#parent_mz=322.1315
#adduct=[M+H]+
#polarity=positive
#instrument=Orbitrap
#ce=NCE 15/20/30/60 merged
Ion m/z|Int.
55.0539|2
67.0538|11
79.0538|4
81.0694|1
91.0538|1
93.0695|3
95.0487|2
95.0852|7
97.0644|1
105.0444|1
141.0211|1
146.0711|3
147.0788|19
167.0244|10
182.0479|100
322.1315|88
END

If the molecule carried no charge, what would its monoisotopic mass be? 321.1244
What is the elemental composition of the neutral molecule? C16H20ClN3O2
Any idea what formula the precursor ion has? C16H21ClN3O2+
Please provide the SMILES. Cn1c(NC(=O)CCC2CCOCC2)nc2c(Cl)cccc21
